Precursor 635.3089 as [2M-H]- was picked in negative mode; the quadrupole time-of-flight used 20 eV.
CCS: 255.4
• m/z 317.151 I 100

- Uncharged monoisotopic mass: 318.1580
- Molecular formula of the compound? C17H22N2O4
- Formula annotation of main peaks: 317.151 C17H21N2O4-
- Degrees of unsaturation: 8
